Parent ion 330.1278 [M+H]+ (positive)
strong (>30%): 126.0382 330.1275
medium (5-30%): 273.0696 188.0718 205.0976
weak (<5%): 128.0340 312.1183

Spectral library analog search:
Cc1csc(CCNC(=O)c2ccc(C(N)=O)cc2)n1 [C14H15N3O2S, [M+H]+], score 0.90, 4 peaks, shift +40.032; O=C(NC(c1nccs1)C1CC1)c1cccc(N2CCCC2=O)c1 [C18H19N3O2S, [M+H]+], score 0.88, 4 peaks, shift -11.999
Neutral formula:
C17H19N3O2S
Exercise: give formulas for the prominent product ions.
273.0696 C14H13N2O2S+, 205.0976 C11H13N2O2+, 188.0718 C11H10NO2+, 126.0382 C6H8NS+
What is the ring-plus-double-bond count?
10
Structure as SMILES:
Cc1csc(CCNC(=O)c2ccc(C(=O)NC3CC3)cc2)n1
Which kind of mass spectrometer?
Bruker timsTOF Pro 2
CE:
20 eV
CCS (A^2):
187.9
